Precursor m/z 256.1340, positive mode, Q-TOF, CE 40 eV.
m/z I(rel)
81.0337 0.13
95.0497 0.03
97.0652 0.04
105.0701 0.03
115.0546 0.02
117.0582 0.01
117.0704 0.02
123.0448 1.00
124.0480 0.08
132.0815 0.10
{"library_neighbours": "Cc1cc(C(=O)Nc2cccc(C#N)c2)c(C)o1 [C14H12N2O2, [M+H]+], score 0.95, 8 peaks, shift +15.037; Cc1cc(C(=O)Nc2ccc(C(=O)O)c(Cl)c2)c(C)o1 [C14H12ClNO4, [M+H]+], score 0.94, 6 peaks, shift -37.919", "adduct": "[M+H]+", "neutral_mass": "255.1259", "candidate_formulas": "C16H17NO2 (+3.1 ppm), C8H22ClN5S (-6.7 ppm), C9H14FN7O (+9.2 ppm); 15 CHNOPSFCl formulas within 10 ppm", "formula": "C16H17NO2", "fragments": "132.0815 C9H10N+, 123.0448 C7H7O2+, 81.0337 C5H5O+", "rdbe": "9", "smiles": "Cc1cc(C(=O)Nc2ccc3c(c2)CCC3)c(C)o1", "name": "N-(2,3-dihydro-1H-inden-5-yl)-2,5-dimethylfuran-3-carboxamide"}
